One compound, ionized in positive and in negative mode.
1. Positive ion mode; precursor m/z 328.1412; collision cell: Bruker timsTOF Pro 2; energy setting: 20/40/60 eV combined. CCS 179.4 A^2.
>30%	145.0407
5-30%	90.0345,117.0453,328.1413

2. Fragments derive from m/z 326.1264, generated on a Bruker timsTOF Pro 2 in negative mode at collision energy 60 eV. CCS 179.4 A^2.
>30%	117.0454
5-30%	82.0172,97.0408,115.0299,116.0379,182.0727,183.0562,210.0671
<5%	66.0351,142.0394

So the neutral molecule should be 327.1339 from 328.1412 as [M+H]+, 327.1337 from 326.1264 as [M-H]-.
What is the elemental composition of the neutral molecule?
C16H17N5O3
Can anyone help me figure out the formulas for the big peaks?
from the [M+H]+ precursor, 145.0407 C8H5N2O+; 117.0453 C7H5N2+
Assigned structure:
Cn1cc(OC2CN(C(=O)c3cccc4cn[nH]c34)CC2O)cn1
Compound:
(3R,4R)-1-(1H-indazole-7-carbonyl)-4-[(1-methyl-1H-pyrazol-4-yl)oxy]pyrrolidin-3-ol
